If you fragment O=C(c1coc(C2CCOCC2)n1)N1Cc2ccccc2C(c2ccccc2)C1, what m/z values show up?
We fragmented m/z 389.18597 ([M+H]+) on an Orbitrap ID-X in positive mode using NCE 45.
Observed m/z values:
[{91.05389, 6},{94.06479, 5},{96.08041, 4},{106.06478, 4},{115.05391, 80},{122.05964, 3},{124.07541, 5},{134.05968, 4},{150.05469, 11},{152.07022, 9},{162.05464, 5},{165.06973, 6},{178.07754, 51},{180.06528, 5},{191.08540, 3},{193.10092, 100},{197.09157, 2},{208.11198, 4}]
